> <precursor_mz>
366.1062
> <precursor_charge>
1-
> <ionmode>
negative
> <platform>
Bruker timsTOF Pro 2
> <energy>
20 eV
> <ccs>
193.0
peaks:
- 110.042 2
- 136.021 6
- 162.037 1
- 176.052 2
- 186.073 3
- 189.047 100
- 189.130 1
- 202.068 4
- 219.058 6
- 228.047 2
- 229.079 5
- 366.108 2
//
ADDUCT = [M-H]-
NEUTRAL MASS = 367.1132
FRAGMENTS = 219.058 C11H8FN2O2-, 189.047 C10H6FN2O-
FORMULA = C20H15F2N3O2
GROUPS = amide; benzene ring; aryl fluoride
SMILES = c1(=O)ccc(C(=O)NC2CC2c2cccc(F)c2)nn1-c1ccc(F)cc1
